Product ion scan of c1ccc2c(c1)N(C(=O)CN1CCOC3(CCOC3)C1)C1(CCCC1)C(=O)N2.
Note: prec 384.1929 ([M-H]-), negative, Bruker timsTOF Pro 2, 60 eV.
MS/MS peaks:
183.093 100 C12H11N2-
117.045 45 C7H5N2-
130.053 31
201.105 29 C12H13N2O-
173.108 23
201.100 14
181.079 11 C12H9N2-
83.049 6 C5H7O-
107.063 6 C6H7N2-
131.062 4 C8H7N2-
Collision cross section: 186.0
